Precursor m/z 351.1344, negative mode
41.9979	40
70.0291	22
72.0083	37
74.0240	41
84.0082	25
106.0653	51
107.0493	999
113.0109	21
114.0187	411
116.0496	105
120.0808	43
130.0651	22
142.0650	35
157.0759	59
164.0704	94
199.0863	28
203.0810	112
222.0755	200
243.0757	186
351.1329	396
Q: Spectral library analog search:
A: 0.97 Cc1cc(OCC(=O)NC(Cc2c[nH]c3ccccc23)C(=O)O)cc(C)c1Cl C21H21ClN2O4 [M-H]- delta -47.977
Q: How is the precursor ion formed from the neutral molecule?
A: [M-H]-
Q: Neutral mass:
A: 352.1423
Q: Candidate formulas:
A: C10H18F2N8O4 (-0.7 ppm), C14H21N6O3P (+1.1 ppm), C20H20N2O4 (-1.8 ppm), C15H29ClN2OS2 (+2.0 ppm); 37 CHNOPSFCl formulas within 5 ppm
Q: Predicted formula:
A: C20H20N2O4
Q: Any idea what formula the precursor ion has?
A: C20H19N2O4-
Q: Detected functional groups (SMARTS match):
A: carboxylic acid, amide, benzene ring, indole
Q: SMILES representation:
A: c1ccc(OCC(=O)NC(Cc2c[nH]c3ccccc23)C(=O)O)c(C)c1
Q: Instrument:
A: Orbitrap ID-X
Q: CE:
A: stepped or merged NCE 20/30/60
